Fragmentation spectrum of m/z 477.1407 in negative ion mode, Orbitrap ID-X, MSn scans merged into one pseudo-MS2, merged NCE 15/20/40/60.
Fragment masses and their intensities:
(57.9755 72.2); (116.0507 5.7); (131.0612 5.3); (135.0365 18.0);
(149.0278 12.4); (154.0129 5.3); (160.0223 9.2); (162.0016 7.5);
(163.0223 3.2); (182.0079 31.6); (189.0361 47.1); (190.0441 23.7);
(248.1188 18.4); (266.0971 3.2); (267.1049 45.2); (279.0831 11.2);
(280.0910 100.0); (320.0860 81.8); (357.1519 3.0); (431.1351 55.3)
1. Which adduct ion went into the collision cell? [M+HCOO]-
2. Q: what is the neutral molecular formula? C24H21FN4OS
3. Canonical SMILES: O=C(CSc1nnc(Cc2ccccc2)n1Cc1ccccc1)Nc1ccc(F)cc1
